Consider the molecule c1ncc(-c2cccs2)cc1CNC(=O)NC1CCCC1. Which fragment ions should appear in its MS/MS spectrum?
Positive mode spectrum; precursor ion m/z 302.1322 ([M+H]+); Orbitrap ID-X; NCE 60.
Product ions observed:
msms:
- productMz: 56.013
  h: 5
- productMz: 62.018
  h: 6
- productMz: 147.026
  h: 3
- productMz: 162.037
  h: 4
- productMz: 174.037
  h: 11
- productMz: 175.045
  h: 16
- productMz: 191.064
  h: 4
- productMz: 217.043
  h: 100
